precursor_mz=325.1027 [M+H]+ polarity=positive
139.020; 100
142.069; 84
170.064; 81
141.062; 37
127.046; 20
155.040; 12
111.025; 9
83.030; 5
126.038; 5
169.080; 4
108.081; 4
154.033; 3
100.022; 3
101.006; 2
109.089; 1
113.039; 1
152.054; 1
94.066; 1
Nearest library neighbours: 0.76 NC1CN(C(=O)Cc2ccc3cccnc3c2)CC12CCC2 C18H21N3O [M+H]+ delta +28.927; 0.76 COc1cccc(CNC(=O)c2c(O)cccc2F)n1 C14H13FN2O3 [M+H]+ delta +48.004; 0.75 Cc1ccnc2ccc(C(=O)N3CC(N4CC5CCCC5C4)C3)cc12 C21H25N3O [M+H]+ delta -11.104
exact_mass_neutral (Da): 324.0944
Give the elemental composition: C15H17FN2O3S
Tentative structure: C(CO)(NC(=O)c1ccc(O)c(F)c1)c1csc(C(C)C)n1
Name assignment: 3-fluoro-4-hydroxy-N-{2-hydroxy-1-[2-(propan-2-yl)-1,3-thiazol-4-yl]ethyl}benzamide
Which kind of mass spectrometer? Bruker timsTOF Pro 2
Collision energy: 40 eV
Collision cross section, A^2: 174.4
